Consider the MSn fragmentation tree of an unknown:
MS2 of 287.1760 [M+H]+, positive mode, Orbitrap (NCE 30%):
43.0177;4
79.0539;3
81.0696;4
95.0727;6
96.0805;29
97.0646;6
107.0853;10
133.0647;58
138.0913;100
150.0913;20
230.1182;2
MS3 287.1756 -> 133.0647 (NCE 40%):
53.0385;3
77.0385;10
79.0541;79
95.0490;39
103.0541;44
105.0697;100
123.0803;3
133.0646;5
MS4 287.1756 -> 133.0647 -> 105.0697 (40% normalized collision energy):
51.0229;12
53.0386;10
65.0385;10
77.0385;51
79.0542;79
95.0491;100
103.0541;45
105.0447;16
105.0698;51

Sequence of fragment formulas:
C17H23N2O2+ -(C8H14N2O)-> C9H9O+ -(CO)-> C8H9+
What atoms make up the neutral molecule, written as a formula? C17H22N2O2. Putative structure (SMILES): CCC(NC(=O)c1ccc(C)cc1C)c1c(C)noc1C.
